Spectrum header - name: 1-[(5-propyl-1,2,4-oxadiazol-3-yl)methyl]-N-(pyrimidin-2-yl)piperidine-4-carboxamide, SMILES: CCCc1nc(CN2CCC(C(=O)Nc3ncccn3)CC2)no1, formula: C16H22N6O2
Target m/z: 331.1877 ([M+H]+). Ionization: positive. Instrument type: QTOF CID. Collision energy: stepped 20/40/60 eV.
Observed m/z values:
[219.125: 100 (C11H15N4O+); 124.076: 63 (C7H10NO+); 96.081: 59 (C6H10N+); 236.140: 57 (C12H18N3O2+); 331.188: 28 (C16H23N6O2+); 108.056: 14 (C5H6N3+); 112.076: 14 (C6H10NO+); 95.073: 6 (C6H9N+)]
Collision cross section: 182.2
